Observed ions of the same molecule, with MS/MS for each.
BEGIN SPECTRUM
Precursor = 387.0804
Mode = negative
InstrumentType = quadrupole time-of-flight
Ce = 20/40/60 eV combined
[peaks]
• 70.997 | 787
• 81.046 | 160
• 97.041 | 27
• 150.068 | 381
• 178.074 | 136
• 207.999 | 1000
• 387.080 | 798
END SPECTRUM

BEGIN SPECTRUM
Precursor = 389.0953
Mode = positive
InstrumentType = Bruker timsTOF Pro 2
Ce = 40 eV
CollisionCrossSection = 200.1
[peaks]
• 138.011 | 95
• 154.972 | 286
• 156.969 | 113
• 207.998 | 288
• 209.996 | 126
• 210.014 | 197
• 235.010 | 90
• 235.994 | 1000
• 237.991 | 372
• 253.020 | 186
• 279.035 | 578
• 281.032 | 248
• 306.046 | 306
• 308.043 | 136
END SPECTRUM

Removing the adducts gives 388.0877 from 387.0804 as [M-H]-, 388.0880 from 389.0953 as [M+H]+.
Formula: C17H17ClN6OS
Note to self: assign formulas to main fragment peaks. from the [M-H]- precursor, 207.999 C10H7ClNS-; 178.074 C7H8N5O-
Assigned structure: Cc1nc(-c2ccc(Cl)cc2)sc1C(=O)NC(C)c1nnnn1C1CC1
